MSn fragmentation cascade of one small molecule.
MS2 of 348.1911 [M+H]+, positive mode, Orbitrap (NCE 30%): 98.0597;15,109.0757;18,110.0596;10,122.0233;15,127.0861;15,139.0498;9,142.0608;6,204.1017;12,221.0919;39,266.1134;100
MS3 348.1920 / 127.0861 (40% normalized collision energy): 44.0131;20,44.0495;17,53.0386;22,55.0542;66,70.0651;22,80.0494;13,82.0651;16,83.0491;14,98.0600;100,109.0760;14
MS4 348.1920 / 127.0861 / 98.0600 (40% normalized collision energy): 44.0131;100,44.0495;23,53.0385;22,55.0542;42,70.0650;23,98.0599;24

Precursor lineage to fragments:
C18H26N3O4+, minus C12H15NO3 gives C6H11N2O+, minus CH3N gives C5H8NO+
formula: C18H25N3O4
smiles: NC(=O)C1(O)CCN(C(=O)c2ccnc(OC3CCCCC3)c2)CC1
